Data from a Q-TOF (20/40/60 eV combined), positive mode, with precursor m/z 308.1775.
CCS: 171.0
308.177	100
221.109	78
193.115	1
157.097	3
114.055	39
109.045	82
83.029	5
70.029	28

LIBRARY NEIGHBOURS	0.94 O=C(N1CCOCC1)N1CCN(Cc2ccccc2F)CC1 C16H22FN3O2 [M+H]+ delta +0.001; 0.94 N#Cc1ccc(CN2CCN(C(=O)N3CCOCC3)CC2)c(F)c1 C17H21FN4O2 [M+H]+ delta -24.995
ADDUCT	[M+H]+
FORMULA	C16H22FN3O2
FRAGMENTS	221.109 C12H14FN2O+; 114.055 C5H8NO2+; 109.045 C7H6F+
SMILES	O=C(N1CCOCC1)N1CCN(Cc2cccc(F)c2)CC1
